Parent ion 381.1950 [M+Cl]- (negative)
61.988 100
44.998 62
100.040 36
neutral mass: 346.2256
formula: C20H30N2O3
fragments: 100.040 C4H6NO2-
smiles: c1ccc(C2(CNC(=O)N3CC(C)OC(C)(C)C3)CCOCC2)cc1
instrument: Orbitrap ID-X
collision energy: 60% (normalized)
